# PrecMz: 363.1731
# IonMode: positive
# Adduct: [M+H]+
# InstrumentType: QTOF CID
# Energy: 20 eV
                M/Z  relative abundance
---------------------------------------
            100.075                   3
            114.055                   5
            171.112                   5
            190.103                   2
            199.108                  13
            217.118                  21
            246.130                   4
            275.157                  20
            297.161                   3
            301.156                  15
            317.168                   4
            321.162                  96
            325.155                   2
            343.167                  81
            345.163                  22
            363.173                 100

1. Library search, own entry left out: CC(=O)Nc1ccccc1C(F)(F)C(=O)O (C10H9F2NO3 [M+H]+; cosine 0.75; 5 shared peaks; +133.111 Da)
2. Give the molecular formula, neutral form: C16H24F2N2O5
3. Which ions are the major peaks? 345.163 C16H23F2N2O4+; 343.167 C16H24FN2O5+; 321.162 C14H23F2N2O4+; 275.157 C13H21F2N2O2+; 217.118 C9H17N2O4+
4. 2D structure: CC(=O)N(CC(=O)O)CC1CN(C(=O)C2CCC(F)(F)CC2)CCO1
